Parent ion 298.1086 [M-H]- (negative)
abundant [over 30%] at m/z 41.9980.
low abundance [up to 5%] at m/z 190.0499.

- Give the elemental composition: C17H17NO4
- Write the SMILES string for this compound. O=C(NCC(C(=O)O)c1ccccc1)OCc1ccccc1
- Instrument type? Orbitrap ID-X
- Energy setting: NCE 15%
